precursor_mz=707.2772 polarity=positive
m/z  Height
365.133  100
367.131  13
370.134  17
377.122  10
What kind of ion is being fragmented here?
[2M+Na]+
Neutral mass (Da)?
342.1436
What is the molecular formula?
C16H26N2O2S2
MS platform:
Bruker timsTOF Pro 2
Which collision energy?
20/40/60 eV combined
CCS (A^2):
255.8
